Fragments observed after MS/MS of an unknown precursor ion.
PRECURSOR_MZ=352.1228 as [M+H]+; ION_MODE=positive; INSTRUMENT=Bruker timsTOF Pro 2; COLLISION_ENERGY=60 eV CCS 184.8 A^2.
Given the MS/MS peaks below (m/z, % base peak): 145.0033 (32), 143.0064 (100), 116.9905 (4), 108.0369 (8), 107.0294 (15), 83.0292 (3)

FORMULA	C17H19ClFN3O2
SMILES	Cc1cc(C(=O)NC2CCCN(Cc3ccc(F)cc3Cl)C2)on1
